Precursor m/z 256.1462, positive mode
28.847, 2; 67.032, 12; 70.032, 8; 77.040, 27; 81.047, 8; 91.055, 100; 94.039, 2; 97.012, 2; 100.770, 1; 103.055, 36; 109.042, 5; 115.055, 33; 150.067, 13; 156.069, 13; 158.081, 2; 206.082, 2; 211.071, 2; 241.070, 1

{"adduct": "[M+H]+", "candidate_formulas": "C13H22NO2P (+0.4 ppm), C9H19F2N3O3 (-2.1 ppm), C10H23FNO3P (-4.1 ppm), C11H23ClFNO2 (-4.7 ppm), C15H17N3O (+6.9 ppm); 10 CHNOPSFCl formulas within 10 ppm", "formula": "C15H17N3O", "diagnostic_ions": "77.040 = phenyl", "smiles": "COc1ccnc(NCC2(c3ccccc3)CC2)n1", "instrument": "Bruker timsTOF Pro 2", "collision_energy": "60 eV", "ccs": "154.9"}
